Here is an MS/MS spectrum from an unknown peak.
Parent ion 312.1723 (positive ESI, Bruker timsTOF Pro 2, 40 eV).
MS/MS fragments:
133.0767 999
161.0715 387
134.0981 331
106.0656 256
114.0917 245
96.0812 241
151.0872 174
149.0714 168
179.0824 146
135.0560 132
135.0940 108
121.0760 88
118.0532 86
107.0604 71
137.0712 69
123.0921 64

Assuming [M+H]+, subtracting the adduct gives 312.1723 - 1.0073 = 311.1650 Da for the neutral.
Accurate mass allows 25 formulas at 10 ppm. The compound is C15H22FN3O3 (+1.6 ppm, 6 rings plus double bonds).
With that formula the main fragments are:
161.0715 C9H9N2O+, loss of C6H14FNO2
149.0714 C8H9N2O+, loss of C7H14FNO2
134.0981 C6H13FNO+, loss of C9H10N2O2
121.0760 C7H9N2+, loss of C8H14FNO3
114.0917 C6H12NO+, loss of C9H11FN2O2
106.0656 C7H8N+, loss of C8H15FN2O3
96.0812 C6H10N+, loss of C9H13FN2O3
Fragmentation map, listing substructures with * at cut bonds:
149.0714 *c1c[nH]nc1C1CCOCC1
134.0981 *N1CCCC(F)(CO)C1
114.0917 *N1CCCC(*)(CO)C1
Structure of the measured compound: {3-fluoro-1-[3-(oxan-4-yl)-1H-pyrazole-4-carbonyl]piperidin-3-yl}methanol, C15H22FN3O3, O=C(c1c[nH]nc1C1CCOCC1)N1CCCC(F)(CO)C1.
